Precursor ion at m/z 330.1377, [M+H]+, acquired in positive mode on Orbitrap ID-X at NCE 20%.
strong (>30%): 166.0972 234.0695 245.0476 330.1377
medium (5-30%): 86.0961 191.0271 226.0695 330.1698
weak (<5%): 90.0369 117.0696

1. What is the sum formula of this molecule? C16H19N5OS
2. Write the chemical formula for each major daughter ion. 245.0476 C11H9N4OS+; 234.0695 C11H12N3OS+; 191.0271 C9H7N2OS+; 166.0972 C8H12N3O+
3. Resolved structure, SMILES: Cc1cc(C)n(CCNC(=O)c2nc(-n3cccc3)sc2C)n1
